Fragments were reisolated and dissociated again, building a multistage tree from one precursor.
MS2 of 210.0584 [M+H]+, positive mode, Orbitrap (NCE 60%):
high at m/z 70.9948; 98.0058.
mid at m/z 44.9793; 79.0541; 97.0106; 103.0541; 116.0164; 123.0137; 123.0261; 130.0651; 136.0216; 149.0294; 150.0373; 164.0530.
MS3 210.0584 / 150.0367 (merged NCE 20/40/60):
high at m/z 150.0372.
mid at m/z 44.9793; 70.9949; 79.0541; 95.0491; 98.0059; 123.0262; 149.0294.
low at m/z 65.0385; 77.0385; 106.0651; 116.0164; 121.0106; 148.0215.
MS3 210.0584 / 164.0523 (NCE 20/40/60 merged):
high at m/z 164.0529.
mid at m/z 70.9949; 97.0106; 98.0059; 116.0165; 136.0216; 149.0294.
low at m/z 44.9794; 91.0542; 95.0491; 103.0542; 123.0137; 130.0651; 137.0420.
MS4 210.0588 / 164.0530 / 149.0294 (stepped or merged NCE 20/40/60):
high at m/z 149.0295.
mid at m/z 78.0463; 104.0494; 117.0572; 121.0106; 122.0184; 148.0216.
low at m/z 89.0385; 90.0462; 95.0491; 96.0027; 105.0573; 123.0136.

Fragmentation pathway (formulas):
C10H12NO2S+, minus C2H4O2 gives C8H8NS+
C10H12NO2S+, minus CH2O2 gives C9H10NS+, minus CH3 gives C8H7NS+
Which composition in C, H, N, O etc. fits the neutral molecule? C10H11NO2S
Propose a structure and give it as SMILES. O=C(O)C1C2CCC1(c1cscn1)C2
